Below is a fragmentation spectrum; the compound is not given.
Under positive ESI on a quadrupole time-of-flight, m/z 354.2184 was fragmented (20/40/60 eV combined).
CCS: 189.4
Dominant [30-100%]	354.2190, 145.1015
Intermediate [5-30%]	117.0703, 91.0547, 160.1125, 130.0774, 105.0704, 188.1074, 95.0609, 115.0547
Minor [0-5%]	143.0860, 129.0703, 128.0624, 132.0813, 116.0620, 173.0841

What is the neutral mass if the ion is [M+H]+? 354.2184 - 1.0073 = 353.2111 Da.
Neutral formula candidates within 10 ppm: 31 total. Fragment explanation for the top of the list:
C18H28FN3O3 -1.0 ppm, 94%
C21H27N3O2 +2.3 ppm, 94%
C19H32NO3P -2.4 ppm, 90%
C14H24FN9O +6.6 ppm, 94%
C18H31N3O2S -7.3 ppm, 94%
Coverage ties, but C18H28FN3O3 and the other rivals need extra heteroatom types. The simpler C21H27N3O2 is right (+2.3 ppm; RDBE 10).
What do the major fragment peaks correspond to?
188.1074 C12H14NO+, loss of C9H14N2O
160.1125 C11H14N+, loss of C10H14N2O2
145.1015 C11H13+, loss of C10H15N3O2
130.0774 C10H10+, loss of C11H18N3O2
117.0703 C9H9+, loss of C12H19N3O2
115.0547 C9H7+, loss of C12H21N3O2
105.0704 C8H9+, loss of C13H19N3O2
95.0609 C5H7N2+, loss of C16H21NO2
91.0547 C7H7+, loss of C14H21N3O2; benzyl/tropylium
Matched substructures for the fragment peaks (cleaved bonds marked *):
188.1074 *C(=O)N1Cc2ccccc2C(C)(C)C1
160.1125 *N1Cc2ccccc2C(C)(C)C1
145.1015 *Cc1ccccc1C(C)(C)C*
117.0703 *c1ccccc1C(*)(C)C
Assigned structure Cn1cc(C2OCCCC2C(=O)N2Cc3ccccc3C(C)(C)C2)cn1; molecular formula C21H27N3O2.
